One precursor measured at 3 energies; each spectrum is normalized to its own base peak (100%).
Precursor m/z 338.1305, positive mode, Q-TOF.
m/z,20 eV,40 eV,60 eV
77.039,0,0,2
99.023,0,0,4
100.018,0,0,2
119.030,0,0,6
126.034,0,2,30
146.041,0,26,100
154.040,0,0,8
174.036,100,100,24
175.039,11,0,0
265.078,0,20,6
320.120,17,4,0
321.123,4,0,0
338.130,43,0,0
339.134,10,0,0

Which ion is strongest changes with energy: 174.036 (C10H5FNO+) at the low end, 146.041 (C9H5FN+) at the high end.
Adduct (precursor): [M+H]+. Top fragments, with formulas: 320.120 C19H15FN3O+, 265.078 C16H10FN2O+, 174.036 C10H5FNO+, 146.041 C9H5FN+, 126.034 C9H4N+. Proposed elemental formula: C19H16FN3O2. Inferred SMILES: c1c(F)cc(C(=O)Nc2ccc(N(C)C(C)=O)cc2)c2ncccc12.
